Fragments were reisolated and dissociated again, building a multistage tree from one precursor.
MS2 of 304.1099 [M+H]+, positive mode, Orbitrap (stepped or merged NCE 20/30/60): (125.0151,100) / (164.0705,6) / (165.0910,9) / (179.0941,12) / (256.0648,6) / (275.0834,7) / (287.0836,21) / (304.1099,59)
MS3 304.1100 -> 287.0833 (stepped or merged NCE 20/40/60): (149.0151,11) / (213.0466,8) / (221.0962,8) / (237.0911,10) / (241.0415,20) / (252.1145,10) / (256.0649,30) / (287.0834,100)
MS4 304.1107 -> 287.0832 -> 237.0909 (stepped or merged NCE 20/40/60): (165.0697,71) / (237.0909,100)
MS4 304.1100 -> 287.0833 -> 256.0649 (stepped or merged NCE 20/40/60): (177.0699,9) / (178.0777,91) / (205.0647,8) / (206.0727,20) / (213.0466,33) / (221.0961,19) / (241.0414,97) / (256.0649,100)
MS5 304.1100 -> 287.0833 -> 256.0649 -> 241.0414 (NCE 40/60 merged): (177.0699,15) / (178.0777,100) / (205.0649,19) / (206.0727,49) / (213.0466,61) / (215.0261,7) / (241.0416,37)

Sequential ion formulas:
C17H19ClNO2+ -(H3N)-> C17H16ClO2+ -(CH3Cl)-> C16H13O2+
C17H19ClNO2+ -(H3N)-> C17H16ClO2+ -(CH3O)-> C16H13ClO+ -(CH3)-> C15H10ClO+
Suggest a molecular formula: C17H18ClNO2
Structure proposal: COc1cc2c(cc1OC)C(c1ccc(Cl)cc1)NCC2
